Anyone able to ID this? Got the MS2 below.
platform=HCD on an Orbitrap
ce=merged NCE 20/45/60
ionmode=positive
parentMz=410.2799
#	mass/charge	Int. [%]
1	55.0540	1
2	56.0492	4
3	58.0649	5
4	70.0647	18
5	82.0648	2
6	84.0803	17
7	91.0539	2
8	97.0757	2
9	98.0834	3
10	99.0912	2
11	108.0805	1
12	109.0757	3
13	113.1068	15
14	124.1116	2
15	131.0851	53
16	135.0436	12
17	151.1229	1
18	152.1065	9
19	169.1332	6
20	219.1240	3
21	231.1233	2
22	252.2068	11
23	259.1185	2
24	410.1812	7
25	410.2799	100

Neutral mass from [M+H]+: 410.2799 - 1.0073 = 409.2726 Da.
Mass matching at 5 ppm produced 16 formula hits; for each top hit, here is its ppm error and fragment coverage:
C25H35N3O2 -0.7 ppm, 98%
C20H36ClN7 +1.3 ppm, 78%
C18H32FN9O +3.0 ppm, 92%
C22H36FN3O3 -3.5 ppm, 98%
C23H40NO3P -4.8 ppm, 80%
Tie-break: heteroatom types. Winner C25H35N3O2 (-0.7 ppm, RDBE 10); runner-up C22H36FN3O3 needs more element kinds.
Formulas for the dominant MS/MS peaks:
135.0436 C8H7O2+, loss of C17H29N3
131.0851 C10H11+, loss of C15H25N3O2
113.1068 C6H13N2+, loss of C19H23NO2
84.0803 C5H10N+, loss of C20H26N2O2; tetrahydropyridinium (piperidine type)
70.0647 C4H8N+, loss of C21H28N2O2
Portions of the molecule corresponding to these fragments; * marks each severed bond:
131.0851 *C1CCCc2ccccc21
113.1068 *CN1CCN(C)CC1
Compound: CN1CCN(CC#CCOC2CCN(C(=O)C3CCCc4ccccc43)CC2)CC1; Formula: C25H35N3O2
